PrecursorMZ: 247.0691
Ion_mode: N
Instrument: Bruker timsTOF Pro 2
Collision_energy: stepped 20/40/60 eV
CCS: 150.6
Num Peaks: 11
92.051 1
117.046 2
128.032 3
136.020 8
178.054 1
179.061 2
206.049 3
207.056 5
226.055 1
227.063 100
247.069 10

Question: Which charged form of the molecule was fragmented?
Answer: [M-H]-
Question: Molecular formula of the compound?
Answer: C13H10F2N2O
Question: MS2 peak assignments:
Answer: 227.063 C13H8FN2O-; 207.056 C13H7N2O-; 136.020 C7H3FNO-
Question: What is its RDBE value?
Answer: 9
Question: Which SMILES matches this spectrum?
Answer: Cc1ncccc1C(=O)Nc1cccc(F)c1F
